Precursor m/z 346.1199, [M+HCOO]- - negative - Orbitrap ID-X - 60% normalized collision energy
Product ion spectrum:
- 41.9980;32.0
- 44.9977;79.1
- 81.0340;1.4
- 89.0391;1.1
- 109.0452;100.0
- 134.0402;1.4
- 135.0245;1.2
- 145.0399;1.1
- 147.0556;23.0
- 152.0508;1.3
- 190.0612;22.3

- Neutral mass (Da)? 301.1227
- Which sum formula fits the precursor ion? C17H17FN3O4-
- Formula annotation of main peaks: 190.0612 C9H8N3O2-, 147.0556 C8H7N2O-, 109.0452 C7H6F-, 41.9980 CNO-
- Peak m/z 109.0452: C7H6F-
- What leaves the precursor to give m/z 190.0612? C8H9FO2
- Are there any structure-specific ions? 41.9980 = cyanate
- Formula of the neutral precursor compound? C16H16FN3O2
- What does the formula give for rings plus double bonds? 10
- Substructures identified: amide; benzene ring; aryl fluoride
- Can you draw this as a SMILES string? C(=O)(Cc1cccc(F)c1)NC1CCc2n[nH]c(=O)cc2C1
- Best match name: 2-(3-fluorophenyl)-N-(3-oxo-2,3,5,6,7,8-hexahydrocinnolin-6-yl)acetamide
